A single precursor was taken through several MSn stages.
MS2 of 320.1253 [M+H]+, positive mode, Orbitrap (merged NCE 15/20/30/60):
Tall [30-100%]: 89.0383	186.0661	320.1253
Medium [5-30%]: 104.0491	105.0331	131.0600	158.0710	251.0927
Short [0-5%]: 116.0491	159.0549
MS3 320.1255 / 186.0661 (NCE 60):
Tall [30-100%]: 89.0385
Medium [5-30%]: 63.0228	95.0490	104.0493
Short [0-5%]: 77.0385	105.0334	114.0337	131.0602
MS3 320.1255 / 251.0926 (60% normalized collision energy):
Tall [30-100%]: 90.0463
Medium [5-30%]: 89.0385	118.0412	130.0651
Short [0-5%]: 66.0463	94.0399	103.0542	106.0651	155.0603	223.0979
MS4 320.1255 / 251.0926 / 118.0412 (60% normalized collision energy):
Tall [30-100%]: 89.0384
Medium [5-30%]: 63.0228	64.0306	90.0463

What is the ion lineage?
C16H14N7O+, minus C6H6N4 gives C10H8N3O+
C16H14N7O+, minus C2H3N3 gives C14H11N4O+, minus C6H5N4 gives C8H6O+
{"formula": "C16H13N7O", "smiles": "O=C(Nc1ccnc2ccnn12)c1ccc(Cn2cncn2)cc1"}
